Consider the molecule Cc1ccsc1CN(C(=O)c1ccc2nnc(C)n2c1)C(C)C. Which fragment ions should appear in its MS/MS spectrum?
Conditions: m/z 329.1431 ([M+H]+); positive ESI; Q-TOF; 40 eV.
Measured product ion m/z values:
STRONG: 111.027 [C6H7S+], 162.066 [C8H8N3O+], 177.077 [C8H9N4O+], 203.093 [C10H11N4O+], 217.109 [C11H13N4O+], 219.124 [C11H15N4O+]
MEDIUM: 108.056, 110.072, 132.056 [C7H6N3+], 133.064, 134.070 [C7H8N3+], 148.087, 160.051 [C8H6N3O+], 176.082, 188.070 [C9H8N4O+], 189.077 [C9H9N4O+], 199.098 [C11H11N4+], 200.083 [C11H10N3O+], 202.085 [C10H10N4O+], 255.047 [C13H9N3OS+]
CCS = 176.2
